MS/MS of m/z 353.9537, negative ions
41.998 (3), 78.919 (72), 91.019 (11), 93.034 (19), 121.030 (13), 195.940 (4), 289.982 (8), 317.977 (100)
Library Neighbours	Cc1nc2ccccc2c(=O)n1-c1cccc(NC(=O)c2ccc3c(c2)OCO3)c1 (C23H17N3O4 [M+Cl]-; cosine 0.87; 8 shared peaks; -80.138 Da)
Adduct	[M+Cl]-
Formula	C14H10BrNO3
Name	N-(3-bromophenyl)-1,3-benzodioxole-5-carboxamide
Smiles	O=C(Nc1cccc(Br)c1)c1ccc2c(c1)OCO2
Instrument	Orbitrap ID-X, MSn scans merged into one pseudo-MS2
Collision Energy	merged NCE 15/20/40/60
